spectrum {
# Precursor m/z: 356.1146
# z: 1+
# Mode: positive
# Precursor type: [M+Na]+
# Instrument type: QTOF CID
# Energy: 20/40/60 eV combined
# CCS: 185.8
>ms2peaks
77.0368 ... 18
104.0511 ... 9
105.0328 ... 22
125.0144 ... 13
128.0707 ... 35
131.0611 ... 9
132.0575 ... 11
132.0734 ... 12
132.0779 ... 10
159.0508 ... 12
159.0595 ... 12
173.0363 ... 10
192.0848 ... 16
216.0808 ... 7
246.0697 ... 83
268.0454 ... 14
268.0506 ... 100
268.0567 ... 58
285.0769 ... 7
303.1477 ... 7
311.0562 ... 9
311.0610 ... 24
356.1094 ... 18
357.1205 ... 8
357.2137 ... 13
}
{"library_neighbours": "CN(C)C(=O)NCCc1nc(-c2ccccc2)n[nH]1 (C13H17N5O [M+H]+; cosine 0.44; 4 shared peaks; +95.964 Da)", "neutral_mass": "333.1259", "formula": "C15H19N5O2S", "fragments": "268.0506 C12H11N3NaOS+; 246.0697 C12H12N3OS+; 125.0144 C3H6N2NaS+", "groups": "amide; imide; urea; thioether; benzene ring", "smiles": "CCNC(=O)NC(=O)CSc1nnc(-c2ccccc2)n1CC"}
